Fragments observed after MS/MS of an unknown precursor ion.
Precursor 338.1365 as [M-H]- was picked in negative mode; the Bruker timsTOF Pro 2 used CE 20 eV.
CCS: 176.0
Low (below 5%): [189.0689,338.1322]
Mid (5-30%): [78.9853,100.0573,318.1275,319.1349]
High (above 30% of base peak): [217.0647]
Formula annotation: C13H23F2N3O3S. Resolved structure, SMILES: C1CC(CNC(=O)N2CCCC2C(F)F)CCN1S(C)(=O)=O.
